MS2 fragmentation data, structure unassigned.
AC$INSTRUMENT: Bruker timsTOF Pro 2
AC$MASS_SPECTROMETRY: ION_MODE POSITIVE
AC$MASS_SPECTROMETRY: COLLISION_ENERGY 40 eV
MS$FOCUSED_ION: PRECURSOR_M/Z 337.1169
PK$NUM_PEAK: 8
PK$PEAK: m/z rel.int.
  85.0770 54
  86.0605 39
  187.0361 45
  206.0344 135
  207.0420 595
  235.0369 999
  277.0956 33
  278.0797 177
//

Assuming [M+H]+, subtracting the adduct gives 337.1169 - 1.0073 = 336.1096 Da for the neutral.
There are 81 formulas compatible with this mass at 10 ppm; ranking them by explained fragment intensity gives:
C11H20N4O6S -2.2 ppm, 100%
C13H21ClN2O6 +2.4 ppm, 100%
C12H21N2O7P +2.9 ppm, 100%
C17H15F3N2O2 +3.2 ppm, 100%
C15H12N8O2 +3.9 ppm, 100%
Fragment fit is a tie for C17H15F3N2O2 and C15H12N8O2. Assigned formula C17H15F3N2O2 (+3.2 ppm, RDBE 10).
Key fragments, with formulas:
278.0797 C15H11F3NO+, loss of C2H5NO
277.0956 C15H12F3N2+, loss of C2H4O2
235.0369 C13H6F3O+, loss of C4H10N2O
207.0420 C12H6F3+, loss of C5H10N2O2
206.0344 C12H5F3+, loss of C5H11N2O2
86.0605 C4H8NO+, loss of C13H8F3NO
85.0770 C4H9N2+, loss of C13H7F3O2
Proposed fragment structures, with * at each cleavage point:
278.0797 *CCNC(=O)c1ccc(-c2cc(F)c(F)c(F)c2)cc1
235.0369 *C(=O)c1ccc(-c2cc(F)c(F)c(F)c2)cc1
207.0420 *c1ccc(-c2cc(F)c(F)c(F)c2)cc1
206.0344 *c1ccc(-c2cc(F)c(F)c(F)c2)cc1
Structure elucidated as CC(=O)NCCNC(=O)c1ccc(-c2cc(F)c(F)c(F)c2)cc1; its formula is C17H15F3N2O2.
